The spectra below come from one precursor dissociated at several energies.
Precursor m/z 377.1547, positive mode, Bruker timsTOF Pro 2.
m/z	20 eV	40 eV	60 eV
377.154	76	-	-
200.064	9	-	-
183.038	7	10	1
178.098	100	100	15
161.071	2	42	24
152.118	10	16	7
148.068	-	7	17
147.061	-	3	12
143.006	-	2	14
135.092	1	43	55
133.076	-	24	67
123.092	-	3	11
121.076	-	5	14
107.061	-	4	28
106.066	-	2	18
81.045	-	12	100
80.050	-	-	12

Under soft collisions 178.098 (C9H12N3O+) leads; under hard collisions 81.045 (C4H5N2+) leads.
1. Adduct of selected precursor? [M+H]+
2. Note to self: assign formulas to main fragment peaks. 178.098 C9H12N3O+, 161.071 C9H9N2O+, 152.118 C8H14N3+, 148.068 C10H9F+, 147.061 C10H8F+, 143.006 C7H5ClF+, 135.092 C8H11N2+, 133.076 C8H9N2+
3. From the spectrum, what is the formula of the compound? C19H22ClFN4O
4. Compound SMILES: O=C(NCC1(c2ccc(F)cc2Cl)CC1)N1CCCC(c2ccn[nH]2)C1
